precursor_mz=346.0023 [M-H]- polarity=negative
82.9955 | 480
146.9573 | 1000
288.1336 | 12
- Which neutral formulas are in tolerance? C13H11F2NO4S2 (-0.5 ppm), C13H15Cl2N3S2 (+3.3 ppm), C9H15Cl2N3O5S (-3.9 ppm); 54 CHNOPSFCl formulas within 5 ppm
- Formula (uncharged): C13H11F2NO4S2
- Which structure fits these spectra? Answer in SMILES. CN(C(C(=O)O)c1c(F)cccc1F)S(=O)(=O)c1ccsc1
- Instrument: Orbitrap ID-X
- Which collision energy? NCE 30%
